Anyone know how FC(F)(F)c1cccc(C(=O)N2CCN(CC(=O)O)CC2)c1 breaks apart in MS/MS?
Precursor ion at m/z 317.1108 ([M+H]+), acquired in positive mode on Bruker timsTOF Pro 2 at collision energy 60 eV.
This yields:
peak	Product m/z	height	ion
1	145.026	100	C7H4F3+
2	173.022	12	C8H4F3O+
3	95.029	6
4	125.020	3	C7H3F2+
5	173.033	2
CCS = 176.9
